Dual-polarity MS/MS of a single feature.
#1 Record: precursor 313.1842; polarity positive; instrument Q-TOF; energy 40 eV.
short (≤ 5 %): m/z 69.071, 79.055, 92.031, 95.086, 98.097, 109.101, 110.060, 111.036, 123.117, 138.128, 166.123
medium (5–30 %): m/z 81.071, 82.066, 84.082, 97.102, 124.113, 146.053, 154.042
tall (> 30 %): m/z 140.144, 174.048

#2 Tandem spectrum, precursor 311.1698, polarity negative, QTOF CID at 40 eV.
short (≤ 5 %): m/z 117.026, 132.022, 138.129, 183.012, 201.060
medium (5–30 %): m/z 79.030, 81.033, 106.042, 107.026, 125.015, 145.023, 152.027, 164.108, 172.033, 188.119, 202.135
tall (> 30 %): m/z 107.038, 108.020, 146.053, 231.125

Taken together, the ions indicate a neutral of 312.1769 from 313.1842 as [M+H]+; 312.1771 from 311.1698 as [M-H]-.
Question: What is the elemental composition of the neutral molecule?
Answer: C15H22F2N4O
Question: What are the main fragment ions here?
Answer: from the [M-H]- precursor, 231.125 C12H15N4O-; 172.033 C6H4F2N3O-; 152.027 C6H3FN3O-; 146.053 C5H6F2N3-; 108.020 C4H2N3O-
Question: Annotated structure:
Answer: CC(C)(C)C1=CCN(C(=O)Nc2cnn(CC(F)F)c2)CC1
